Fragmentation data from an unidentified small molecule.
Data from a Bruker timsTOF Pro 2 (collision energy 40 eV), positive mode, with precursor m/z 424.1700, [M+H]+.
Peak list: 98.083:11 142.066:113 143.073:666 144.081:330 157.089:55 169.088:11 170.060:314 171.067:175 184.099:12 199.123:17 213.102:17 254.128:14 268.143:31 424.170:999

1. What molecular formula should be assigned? C23H25N3O3S
2. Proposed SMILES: Cc1ccc(S(=O)(=O)N2CCCN(C(=O)c3cc(C)nc4ccccc34)CC2)cc1
